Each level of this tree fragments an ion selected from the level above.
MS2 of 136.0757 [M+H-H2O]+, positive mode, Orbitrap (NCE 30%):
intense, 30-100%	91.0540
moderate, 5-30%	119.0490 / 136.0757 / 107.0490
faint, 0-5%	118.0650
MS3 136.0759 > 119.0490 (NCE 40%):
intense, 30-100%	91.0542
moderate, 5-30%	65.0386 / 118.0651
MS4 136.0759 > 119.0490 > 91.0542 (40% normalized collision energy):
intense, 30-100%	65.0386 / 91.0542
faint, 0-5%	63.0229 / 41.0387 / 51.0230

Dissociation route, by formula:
C8H10NO+ -(H3N)-> C8H7O+ -(CO)-> C7H7+
Elemental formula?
C8H11NO2
What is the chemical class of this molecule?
1-hydroxy-2-unsubstituted benzenoids
Chemical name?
Octopamine
Propose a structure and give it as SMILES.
NCC(O)c1ccc(O)cc1
